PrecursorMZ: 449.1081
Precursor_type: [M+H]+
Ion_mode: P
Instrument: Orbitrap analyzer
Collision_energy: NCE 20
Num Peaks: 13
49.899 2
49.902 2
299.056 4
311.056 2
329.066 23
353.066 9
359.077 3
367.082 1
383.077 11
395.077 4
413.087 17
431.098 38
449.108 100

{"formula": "C21H20O11", "smiles": "O=c1cc(-c2ccc(O)c(O)c2)oc2c(C3OC(CO)C(O)C(O)C3O)c(O)cc(O)c12", "name": "Orientin"}
